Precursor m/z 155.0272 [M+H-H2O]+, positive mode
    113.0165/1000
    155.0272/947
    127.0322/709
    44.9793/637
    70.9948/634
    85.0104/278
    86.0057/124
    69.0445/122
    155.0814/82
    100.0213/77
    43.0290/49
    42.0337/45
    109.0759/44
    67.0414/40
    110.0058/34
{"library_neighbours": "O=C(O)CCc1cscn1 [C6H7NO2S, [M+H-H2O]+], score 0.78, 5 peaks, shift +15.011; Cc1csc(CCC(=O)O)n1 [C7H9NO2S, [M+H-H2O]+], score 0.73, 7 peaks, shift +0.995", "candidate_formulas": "C6H8N2O2S (-0.9 ppm), C4H2F2N6 (-2.4 ppm), C4H10FO4P (+2.4 ppm); 4 CHNOPSFCl formulas within 5 ppm", "formula": "C6H8N2O2S", "fragments": "127.0322 C5H7N2S+, 113.0165 C4H5N2S+, 110.0058 C5H4NS+, 100.0213 C4H6NS+, 86.0057 C3H4NS+", "neutral_losses": "CO (carbon monoxide) to 127.0322", "smiles": "n1c(CCC(=O)O)csc1N", "name": "3-(2-amino-1,3-thiazol-4-yl)propanoic acid", "instrument": "Orbitrap ID-X, MSn scans merged into one pseudo-MS2", "collision_energy": "NCE 20/40/45/60 merged"}
